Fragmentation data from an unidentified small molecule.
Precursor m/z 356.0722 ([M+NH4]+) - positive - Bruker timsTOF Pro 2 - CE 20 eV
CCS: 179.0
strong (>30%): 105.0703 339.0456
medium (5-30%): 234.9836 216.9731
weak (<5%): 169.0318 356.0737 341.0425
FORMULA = C16H15ClO4S
SMILES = O1CCOc2cc(S(=O)(=O)CCc3ccccc3)c(Cl)cc21
